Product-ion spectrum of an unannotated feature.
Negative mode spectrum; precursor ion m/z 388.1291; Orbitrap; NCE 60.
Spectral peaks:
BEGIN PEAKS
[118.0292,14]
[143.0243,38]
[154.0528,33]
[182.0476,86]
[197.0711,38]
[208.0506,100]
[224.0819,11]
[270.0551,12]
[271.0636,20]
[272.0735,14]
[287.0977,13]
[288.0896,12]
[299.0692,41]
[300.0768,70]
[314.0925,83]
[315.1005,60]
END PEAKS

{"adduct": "[M-H]-", "precursor_ion": "C22H18N3O4-", "fragments": "314.0925 C19H12N3O2-, 300.0768 C18H10N3O2-, 208.0506 C12H6N3O-", "formula": "C22H19N3O4", "name": "3-(4-ethoxyphenyl)-6-(3-methoxyphenyl)-1H-pyrazolo[3,4-b]pyridine-4-carboxylic acid", "smiles": "CCOc1ccc(-c2[nH]nc3nc(-c4cccc(OC)c4)cc(C(=O)O)c23)cc1"}
